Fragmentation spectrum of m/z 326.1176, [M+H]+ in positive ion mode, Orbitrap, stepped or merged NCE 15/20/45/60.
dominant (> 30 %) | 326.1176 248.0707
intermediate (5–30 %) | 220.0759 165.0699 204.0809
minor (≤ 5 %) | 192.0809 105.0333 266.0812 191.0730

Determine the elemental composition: C22H15NO2. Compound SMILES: O=C(c1ccccc1)c1c(-c2ccccc2)[nH]c2ccccc2c1=O.
